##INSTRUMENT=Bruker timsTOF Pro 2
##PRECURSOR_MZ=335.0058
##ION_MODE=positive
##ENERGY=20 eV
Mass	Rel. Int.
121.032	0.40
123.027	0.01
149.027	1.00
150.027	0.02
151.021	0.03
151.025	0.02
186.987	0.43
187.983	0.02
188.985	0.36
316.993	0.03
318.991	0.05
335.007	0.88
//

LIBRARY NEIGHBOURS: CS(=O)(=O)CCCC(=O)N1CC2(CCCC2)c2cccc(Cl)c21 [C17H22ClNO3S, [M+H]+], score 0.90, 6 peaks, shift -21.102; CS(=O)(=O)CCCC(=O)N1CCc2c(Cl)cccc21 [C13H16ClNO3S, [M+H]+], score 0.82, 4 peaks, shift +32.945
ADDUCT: [M+H]+
FORMULA: C11H15BrN2O3S
GROUPS: amide, sulfone, pyridine, aryl bromide
SMILES: Cc1nc(NC(=O)CCCS(C)(=O)=O)ccc1Br
